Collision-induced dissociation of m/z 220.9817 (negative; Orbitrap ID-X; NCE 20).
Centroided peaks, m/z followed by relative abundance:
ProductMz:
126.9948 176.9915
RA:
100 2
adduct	[M-H]-
candidate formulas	C7H5F2O4P (-1.7 ppm), C8H5ClF2O3 (-2.5 ppm), C11H4ClFO2 (+2.7 ppm), C10H4FO3P (+3.5 ppm); 6 CHNOPSFCl formulas within 5 ppm
formula	C8H5ClF2O3
name	5-chloro-2-(difluoromethoxy)benzoic acid
smiles	O=C(O)c1cc(Cl)ccc1OC(F)F
